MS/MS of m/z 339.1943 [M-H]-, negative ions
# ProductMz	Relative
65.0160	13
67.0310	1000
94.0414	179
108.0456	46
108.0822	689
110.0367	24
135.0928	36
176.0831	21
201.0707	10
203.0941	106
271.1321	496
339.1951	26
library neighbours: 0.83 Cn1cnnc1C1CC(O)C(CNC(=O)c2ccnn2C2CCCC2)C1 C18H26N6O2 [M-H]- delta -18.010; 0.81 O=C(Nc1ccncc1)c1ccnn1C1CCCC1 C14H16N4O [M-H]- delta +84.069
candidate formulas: C16H33ClO5 (-0.2 ppm), C18H24N6O (+1.2 ppm), C10H28N8O3S (+3.1 ppm), C20H30F2S (-6.0 ppm); 34 CHNOPSFCl formulas within 10 ppm
formula: C18H24N6O
rdbe: 10
groups: amide, pyrrolidine, pyrazole
smiles: O=C(NCC1CCCN1c1cccnn1)c1ccnn1C1CCCC1
instrument: Bruker timsTOF Pro 2
collision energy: 40 eV
ccs: 188.8
